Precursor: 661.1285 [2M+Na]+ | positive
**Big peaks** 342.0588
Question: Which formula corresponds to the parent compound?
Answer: C13H15F2NO4S
Question: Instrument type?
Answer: Bruker timsTOF Pro 2
Question: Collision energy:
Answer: 40 eV
Question: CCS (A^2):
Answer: 241.6
